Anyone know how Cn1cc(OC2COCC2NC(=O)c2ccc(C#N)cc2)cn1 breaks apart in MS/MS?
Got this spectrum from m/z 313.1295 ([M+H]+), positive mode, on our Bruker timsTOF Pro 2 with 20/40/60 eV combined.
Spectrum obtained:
mz,intensity
94.0654,6
99.0559,9
102.0345,76
111.0560,15
112.0768,7
130.0296,100
139.0874,8
147.0561,7
149.0716,19
167.0824,44
295.1196,11
313.1295,34
